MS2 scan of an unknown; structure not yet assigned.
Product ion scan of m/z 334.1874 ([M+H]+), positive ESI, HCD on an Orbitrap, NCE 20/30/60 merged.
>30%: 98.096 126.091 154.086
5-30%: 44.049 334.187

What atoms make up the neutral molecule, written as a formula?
C16H23N5O3
Give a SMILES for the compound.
O=C(CN1CCCCCC1=O)NC1CCN(c2ncc[nH]c2=O)C1
